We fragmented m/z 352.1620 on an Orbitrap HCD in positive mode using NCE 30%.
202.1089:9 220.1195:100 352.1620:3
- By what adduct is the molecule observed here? [M+H]+
- Formula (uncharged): C15H21N5O5
- Interpreted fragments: 220.1195 C10H14N5O+; 202.1089 C10H12N5+
- Compound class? Nucleosides, nucleotides, and analogues > Purine nucleosides
- Top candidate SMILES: OCC1OC(n2cnc3c(NC4CCCC4O)ncnc32)C(O)C1O
- Name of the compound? N-2-Hydroxycyclopentyladenosine
